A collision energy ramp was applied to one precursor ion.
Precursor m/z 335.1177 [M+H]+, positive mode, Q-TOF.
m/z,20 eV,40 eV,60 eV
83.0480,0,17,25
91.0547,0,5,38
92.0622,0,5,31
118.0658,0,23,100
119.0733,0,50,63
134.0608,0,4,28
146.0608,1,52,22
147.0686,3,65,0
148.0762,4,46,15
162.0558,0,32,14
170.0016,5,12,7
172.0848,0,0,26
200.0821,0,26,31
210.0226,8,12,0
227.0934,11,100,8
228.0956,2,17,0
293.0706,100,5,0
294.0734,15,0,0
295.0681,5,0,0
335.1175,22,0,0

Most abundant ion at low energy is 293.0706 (C12H13N4O3S+); at high energy it is 118.0658 (C8H8N+).
- Predicted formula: C15H18N4O3S
- Elucidated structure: CC(C)n1nccc1NS(=O)(=O)c1ccc2c(c1)CCC(=O)N2
- Name: 2-oxo-N-[1-(propan-2-yl)-1H-pyrazol-5-yl]-1,2,3,4-tetrahydroquinoline-6-sulfonamide
